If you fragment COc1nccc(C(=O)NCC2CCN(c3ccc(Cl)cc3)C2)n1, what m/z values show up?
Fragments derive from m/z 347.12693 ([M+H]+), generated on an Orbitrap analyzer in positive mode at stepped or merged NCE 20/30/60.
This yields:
55.05403=16 C4H7+,83.06004=9 C4H7N2+,95.02367=6 C4H3N2O+,
109.03930=29 C5H5N2O+,111.05507=5 C5H7N2O+,130.06476=5 C9H8N+,
138.01022=17 C7H5ClN+,139.05007=59 C6H7N2O2+,140.02592=48 C7H7ClN+,
150.06608=7 C7H8N3O+,156.08046=6 C11H10N+,158.09613=10 C11H12N+,
166.04170=7 C9H9ClN+,166.06100=6 C7H8N3O2+,180.05737=12 C10H11ClN+,
192.05737=100 C11H11ClN+,194.07313=25 C11H13ClN+,220.10817=5 C11H14N3O2+,
347.12675=58 C17H20ClN4O2+
